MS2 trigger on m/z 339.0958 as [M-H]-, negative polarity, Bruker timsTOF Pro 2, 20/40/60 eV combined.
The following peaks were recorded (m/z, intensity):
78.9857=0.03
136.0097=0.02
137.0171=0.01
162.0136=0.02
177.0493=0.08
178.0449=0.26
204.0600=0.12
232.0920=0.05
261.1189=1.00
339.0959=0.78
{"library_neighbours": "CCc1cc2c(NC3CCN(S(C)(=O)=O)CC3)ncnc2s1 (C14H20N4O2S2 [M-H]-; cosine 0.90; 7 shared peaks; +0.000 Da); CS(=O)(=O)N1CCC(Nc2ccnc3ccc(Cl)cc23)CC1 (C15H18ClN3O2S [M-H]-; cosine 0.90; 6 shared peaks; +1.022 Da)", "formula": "C14H20N4O2S2", "smiles": "Cc1nc(NC2CCN(S(C)(=O)=O)CC2)c2c(C)csc2n1"}
